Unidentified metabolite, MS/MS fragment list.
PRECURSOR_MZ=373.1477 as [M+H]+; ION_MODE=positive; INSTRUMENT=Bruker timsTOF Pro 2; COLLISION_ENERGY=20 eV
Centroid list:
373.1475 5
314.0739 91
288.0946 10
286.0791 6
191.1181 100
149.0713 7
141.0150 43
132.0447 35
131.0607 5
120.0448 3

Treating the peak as [M+H]+ leaves a neutral of 373.1477 - 1.0073 = 372.1404 Da.
102 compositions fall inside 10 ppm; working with C19H18F2N4O2 (+1.7 ppm; RDBE 12).
Fragment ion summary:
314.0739 C16H10F2N3O2+, loss of C3H9N
288.0946 C15H12F2N3O+, loss of C4H7NO
191.1181 C11H15N2O+, loss of C8H4F2N2O
149.0713 C8H9N2O+, loss of C11H10F2N2O
132.0447 C8H6NO+, loss of C11H13F2N3O
Give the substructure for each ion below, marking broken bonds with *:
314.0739 *C(=O)c1ccccc1NCc1noc(-c2ccc(F)cc2F)n1
288.0946 *c1ccccc1NCc1noc(-c2ccc(F)cc2F)n1
191.1181 *CNc1ccccc1C(=O)NC(C)C
149.0713 *CNc1ccccc1C(=O)N*
The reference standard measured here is 2-({[5-(2,4-difluorophenyl)-1,2,4-oxadiazol-3-yl]methyl}amino)-N-(propan-2-yl)benzamide, C19H18F2N4O2, CC(C)NC(=O)c1ccccc1NCc1noc(-c2ccc(F)cc2F)n1.
